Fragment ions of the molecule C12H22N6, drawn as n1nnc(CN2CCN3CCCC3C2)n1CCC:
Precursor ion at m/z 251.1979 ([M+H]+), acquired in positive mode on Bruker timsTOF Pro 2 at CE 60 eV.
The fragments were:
Intense (>30%):
96.081,111.092
Moderate (5-30%):
82.066,124.100,83.061,70.066,123.092,139.124,94.066,80.050
Faint (<5%):
109.077
CCS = 158.2
